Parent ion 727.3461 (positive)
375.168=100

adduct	[2M+Na]+
formula	C21H24N2O3
instrument	Bruker timsTOF Pro 2
collision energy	stepped 20/40/60 eV
ccs	266.6
